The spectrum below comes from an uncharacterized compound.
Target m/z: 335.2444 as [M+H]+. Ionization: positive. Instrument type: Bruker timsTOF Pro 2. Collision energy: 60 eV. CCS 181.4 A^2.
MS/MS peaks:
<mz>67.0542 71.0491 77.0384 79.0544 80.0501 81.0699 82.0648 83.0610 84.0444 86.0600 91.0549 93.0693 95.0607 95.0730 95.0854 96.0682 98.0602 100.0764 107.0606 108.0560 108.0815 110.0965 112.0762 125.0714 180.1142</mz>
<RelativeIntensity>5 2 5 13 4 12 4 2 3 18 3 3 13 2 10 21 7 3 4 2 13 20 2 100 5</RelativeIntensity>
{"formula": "C18H30N4O2", "smiles": "CN1CCOC(CNC2CCOC3(CCC3)C2)C1c1ccnn1C"}
